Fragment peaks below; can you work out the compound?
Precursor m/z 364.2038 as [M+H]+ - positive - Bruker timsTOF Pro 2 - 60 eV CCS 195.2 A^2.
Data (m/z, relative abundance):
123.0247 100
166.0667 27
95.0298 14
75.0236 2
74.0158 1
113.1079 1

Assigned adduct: [M+H]+. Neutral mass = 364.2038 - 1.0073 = 363.1965 Da.
Entry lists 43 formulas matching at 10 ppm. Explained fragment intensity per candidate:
C19H26FN3O3 +1.9 ppm, 100%
C17H23F2N7 -4.9 ppm, 100%
C12H23F2N9O2 +6.2 ppm, 100%
C14H24F3N7O -8.0 ppm, 100%
C19H26FN3O3 or C17H23F2N7? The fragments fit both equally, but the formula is C19H26FN3O3 (+1.9 ppm, RDBE 8).
The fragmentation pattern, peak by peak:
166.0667 C9H9FNO+, loss of C10H18N2O2
123.0247 C7H4FO+, loss of C12H23N3O2
95.0298 C6H4F+, loss of C13H23N3O3
Substructure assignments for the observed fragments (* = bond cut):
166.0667 *CCNC(=O)c1ccccc1F
123.0247 *C(=O)c1ccccc1F
95.0298 *c1ccccc1F
The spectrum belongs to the C19H26FN3O3 compound O=C(C1CCCOC1)N1CCN(CCNC(=O)c2ccccc2F)CC1.
